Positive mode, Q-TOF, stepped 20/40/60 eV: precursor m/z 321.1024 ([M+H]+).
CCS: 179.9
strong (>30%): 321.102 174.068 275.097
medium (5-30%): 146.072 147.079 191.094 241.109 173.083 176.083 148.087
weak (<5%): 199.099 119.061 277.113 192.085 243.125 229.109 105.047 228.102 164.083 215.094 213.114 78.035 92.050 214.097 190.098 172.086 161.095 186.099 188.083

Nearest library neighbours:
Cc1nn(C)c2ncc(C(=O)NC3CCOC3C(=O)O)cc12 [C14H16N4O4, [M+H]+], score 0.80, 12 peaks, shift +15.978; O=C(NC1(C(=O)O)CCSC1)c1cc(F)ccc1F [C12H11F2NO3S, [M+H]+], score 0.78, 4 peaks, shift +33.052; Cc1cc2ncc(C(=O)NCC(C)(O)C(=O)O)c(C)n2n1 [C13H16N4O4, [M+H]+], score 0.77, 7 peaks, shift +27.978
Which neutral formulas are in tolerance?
C14H16N4O3S (+2.5 ppm), C19H13FN2O2 (-3.1 ppm), C9H20ClF2N4O2P (-9.1 ppm); 72 CHNOPSFCl formulas within 10 ppm
Best-fit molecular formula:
C14H16N4O3S
Which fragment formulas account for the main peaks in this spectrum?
275.097 C13H15N4OS+, 241.109 C13H13N4O+, 191.094 C9H11N4O+, 174.068 C9H8N3O+, 146.072 C8H8N3+
Proposed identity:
3-{1,3-dimethyl-1H-pyrazolo[3,4-b]pyridine-5-amido}thiolane-3-carboxylic acid
Canonical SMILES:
C(=O)(NC1(C(=O)O)CCSC1)c1cnc2c(c1)c(C)nn2C
